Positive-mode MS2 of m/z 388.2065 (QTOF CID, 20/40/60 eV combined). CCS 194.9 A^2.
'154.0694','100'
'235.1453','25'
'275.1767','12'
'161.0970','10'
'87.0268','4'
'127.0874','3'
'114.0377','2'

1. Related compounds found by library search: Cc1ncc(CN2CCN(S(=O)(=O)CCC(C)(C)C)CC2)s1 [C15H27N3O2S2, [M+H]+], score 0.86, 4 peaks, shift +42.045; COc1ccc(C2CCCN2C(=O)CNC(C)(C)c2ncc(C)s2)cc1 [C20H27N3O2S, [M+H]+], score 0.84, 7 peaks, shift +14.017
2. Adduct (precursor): [M+H]+
3. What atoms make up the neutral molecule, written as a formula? C21H29N3O2S
4. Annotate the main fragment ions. 275.1767 C16H23N2O2+; 235.1453 C13H19N2O2+; 154.0694 C8H12NS+
5. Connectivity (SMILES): COc1ccc(C2CCCN2C(=O)CNC(C)(C)c2nc(C)c(C)s2)cc1
